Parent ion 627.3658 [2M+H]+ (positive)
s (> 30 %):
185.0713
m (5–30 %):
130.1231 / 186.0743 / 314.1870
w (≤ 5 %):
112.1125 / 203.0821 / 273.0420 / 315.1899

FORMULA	C18H23N3O2
PRECURSOR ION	C36H47N6O4+
FRAGMENTS	314.1870 C18H24N3O2+, 185.0713 C11H9N2O+, 130.1231 C7H16NO+
SMILES	Cc1c(-c2ccccc2)n[nH]c1C(=O)N1CCC(CCCO)C1
INSTRUMENT	Bruker timsTOF Pro 2
COLLISION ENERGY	60 eV
CCS	248.5
